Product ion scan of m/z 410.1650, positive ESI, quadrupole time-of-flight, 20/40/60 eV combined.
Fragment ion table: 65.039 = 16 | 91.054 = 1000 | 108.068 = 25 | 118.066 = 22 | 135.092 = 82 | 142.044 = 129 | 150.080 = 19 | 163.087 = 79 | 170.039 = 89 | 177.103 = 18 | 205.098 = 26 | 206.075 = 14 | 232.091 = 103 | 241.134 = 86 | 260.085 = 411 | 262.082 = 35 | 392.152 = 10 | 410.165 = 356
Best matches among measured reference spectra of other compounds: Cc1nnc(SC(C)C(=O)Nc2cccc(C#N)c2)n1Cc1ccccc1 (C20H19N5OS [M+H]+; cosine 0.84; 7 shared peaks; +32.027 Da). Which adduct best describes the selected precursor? [M+H]+. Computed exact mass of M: 409.1572. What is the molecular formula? C21H23N5O2S. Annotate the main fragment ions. 260.085 C13H14N3OS+; 232.091 C12H14N3S+; 170.039 C6H8N3OS+; 163.087 C9H11N2O+; 142.044 C5H8N3S+; 135.092 C8H11N2+; 91.054 C7H7+. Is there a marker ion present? 91.054 = benzyl/tropylium. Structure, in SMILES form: c1(NC(C)=O)ccc(NC(=O)C(C)Sc2nnc(C)n2Cc2ccccc2)cc1.
